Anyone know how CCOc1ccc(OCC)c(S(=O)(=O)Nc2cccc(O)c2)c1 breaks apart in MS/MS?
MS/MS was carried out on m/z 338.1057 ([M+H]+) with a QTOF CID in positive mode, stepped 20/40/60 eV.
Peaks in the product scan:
over 30%: 109.053 [C6H7NO+]	110.037	137.060 [C8H9O2+]	156.996 [C6H5O3S+]	166.099 [C10H14O2+]	172.007 [C6H6NO3S+]	185.027 [C8H9O3S+]. 5 to 30%: 108.045 [C6H6NO+].
